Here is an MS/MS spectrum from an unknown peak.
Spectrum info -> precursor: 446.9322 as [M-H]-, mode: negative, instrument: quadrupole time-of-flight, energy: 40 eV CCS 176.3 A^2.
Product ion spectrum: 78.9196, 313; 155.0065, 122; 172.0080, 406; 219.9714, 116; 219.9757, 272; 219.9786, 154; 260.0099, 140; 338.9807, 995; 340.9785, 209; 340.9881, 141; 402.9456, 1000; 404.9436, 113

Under [M-H]-, neutral M equals 446.9322 + 1.0073 = 447.9395 Da.
Elemental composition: C14H13BrN2O6S2, -0.8 ppm, RDBE 9.
Major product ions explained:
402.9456 C13H12BrN2O4S2-, loss of carbon dioxide (CO2)
78.9196 Br-, loss of C14H12N2O6S2; bromide
Substructures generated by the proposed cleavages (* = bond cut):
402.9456 *c1cc(Br)cc(C)c1NS(=O)(=O)c1ccc(S(N)(=O)=O)cc1
Structure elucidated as O=S(=O)(Nc1c(C)cc(Br)cc1C(=O)O)c1ccc(S(N)(=O)=O)cc1; its formula is C14H13BrN2O6S2.
